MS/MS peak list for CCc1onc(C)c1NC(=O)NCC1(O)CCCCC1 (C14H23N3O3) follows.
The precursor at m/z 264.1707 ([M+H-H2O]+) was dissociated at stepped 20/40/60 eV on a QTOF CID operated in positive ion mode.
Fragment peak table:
**large (>30%)** 86.0609	95.0864	112.1127	264.1706
**medium (5-30%)** 85.0406	93.0704	141.0663	167.1180
**small (<5%)** 67.0547	77.0394	79.0548	91.0553	110.0613	153.0668
CCS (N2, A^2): 165.3
